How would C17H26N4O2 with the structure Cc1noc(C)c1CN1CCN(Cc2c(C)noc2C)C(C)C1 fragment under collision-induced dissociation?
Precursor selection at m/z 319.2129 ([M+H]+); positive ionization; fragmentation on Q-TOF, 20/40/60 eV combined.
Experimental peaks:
68.050 38
101.108 11
110.060 100
208.145 4
210.161 30
319.213 16
Collision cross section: 182.7
